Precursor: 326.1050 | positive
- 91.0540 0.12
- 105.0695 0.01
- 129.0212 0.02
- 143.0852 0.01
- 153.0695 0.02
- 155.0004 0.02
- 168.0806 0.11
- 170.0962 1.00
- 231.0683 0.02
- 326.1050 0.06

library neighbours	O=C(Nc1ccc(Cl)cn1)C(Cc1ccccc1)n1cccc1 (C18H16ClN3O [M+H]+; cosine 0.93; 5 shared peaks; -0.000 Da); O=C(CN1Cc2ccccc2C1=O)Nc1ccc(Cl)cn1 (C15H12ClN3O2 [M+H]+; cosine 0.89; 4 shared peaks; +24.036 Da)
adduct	[M+H]+
formula	C18H16ClN3O
fragments	170.0962 C12H12N+, 168.0806 C12H10N+, 91.0540 C7H7+
groups	amide; benzene ring; pyridine; aryl chloride
smiles	O=C(Nc1ccc(Cl)nc1)C(Cc1ccccc1)n1cccc1
instrument	Orbitrap ID-X
collision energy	NCE 30
